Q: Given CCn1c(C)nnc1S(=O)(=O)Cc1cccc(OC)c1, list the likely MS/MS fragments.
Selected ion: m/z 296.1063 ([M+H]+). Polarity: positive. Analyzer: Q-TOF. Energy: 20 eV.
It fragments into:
<121.0653, 76>
<204.1138, 8>
<217.1212, 2>
<232.1453, 100>
<296.1067, 3>
CCS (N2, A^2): 158.9
